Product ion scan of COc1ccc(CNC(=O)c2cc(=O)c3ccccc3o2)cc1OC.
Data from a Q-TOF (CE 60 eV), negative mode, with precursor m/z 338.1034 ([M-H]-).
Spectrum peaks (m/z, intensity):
77.039:185[C6H5-] 101.040:428[C8H5-] 117.034:102[C8H5O-] 117.044:24 145.030:999[C9H5O2-] 160.051:28
CCS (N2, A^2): 187.3
